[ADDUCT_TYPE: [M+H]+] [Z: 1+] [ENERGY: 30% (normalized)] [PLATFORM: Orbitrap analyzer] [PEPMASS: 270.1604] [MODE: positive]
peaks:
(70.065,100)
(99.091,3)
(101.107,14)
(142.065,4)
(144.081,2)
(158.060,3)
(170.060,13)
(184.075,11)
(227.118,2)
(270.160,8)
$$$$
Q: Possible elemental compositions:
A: C8H21ClFN7 (+0.1 ppm), C16H19N3O (+1.2 ppm), C8H23N5O3S (+3.6 ppm); 5 CHNOPSFCl formulas within 5 ppm
Q: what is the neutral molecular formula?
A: C16H19N3O
Q: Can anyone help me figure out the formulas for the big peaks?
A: 184.075 C12H10NO+, 170.060 C11H8NO+, 70.065 C4H8N+
Q: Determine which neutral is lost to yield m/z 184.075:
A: C4H10N2
Q: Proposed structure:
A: c1ccc2c(c1)CCC2Cc1nc(C2CCCN2)no1
